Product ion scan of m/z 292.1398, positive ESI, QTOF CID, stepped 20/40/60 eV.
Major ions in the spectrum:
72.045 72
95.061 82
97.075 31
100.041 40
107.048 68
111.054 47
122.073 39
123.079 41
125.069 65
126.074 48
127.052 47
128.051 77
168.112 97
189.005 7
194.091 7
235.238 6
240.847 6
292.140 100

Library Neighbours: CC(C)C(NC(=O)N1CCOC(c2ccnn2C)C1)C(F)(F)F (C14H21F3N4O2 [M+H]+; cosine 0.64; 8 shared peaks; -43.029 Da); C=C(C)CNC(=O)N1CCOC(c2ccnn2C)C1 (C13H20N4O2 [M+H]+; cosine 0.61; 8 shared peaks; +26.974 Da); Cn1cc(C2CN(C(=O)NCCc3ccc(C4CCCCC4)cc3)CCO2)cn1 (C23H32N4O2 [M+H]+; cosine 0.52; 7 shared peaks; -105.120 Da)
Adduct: [M+H]+
Formula: C13H17N5O3
Fragments: 122.073 C6H8N3+, 100.041 C4H6NO2+, 95.061 C5H7N2+, 72.045 C3H6NO+
Smiles: Cn1nccc1C1CN(C(=O)NCc2ccon2)CCO1
Name: 2-(1-methyl-1H-pyrazol-5-yl)-N-[(1,2-oxazol-3-yl)methyl]morpholine-4-carboxamide
